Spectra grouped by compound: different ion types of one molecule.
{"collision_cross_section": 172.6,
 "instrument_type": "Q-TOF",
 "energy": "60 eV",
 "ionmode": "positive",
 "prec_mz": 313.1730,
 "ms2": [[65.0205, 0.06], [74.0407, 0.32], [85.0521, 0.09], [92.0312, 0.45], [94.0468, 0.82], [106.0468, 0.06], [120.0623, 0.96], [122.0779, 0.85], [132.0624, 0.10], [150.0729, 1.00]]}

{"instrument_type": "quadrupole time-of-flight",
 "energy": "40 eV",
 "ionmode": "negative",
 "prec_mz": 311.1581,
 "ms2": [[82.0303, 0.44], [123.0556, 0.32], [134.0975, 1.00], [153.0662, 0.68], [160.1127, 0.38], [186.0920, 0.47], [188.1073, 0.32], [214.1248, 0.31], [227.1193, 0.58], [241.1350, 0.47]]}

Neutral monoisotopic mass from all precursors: 312.1657 from 313.1730 as [M+H]+, 312.1654 from 311.1581 as [M-H]-.
{"formula": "C16H22F2N2O2", "fragments": "from the [M+H]+ precursor, 150.0729 C6H10F2NO+; 122.0779 C5H10F2N+; 120.0623 C5H8F2N+; 94.0468 C3H6F2N+; 92.0312 C3H4F2N+", "smiles": "CCc1cc(NC(=O)C2COCCN2CC(F)F)ccc1C", "name": "4-(2,2-difluoroethyl)-N-(3-ethyl-4-methylphenyl)morpholine-3-carboxamide"}
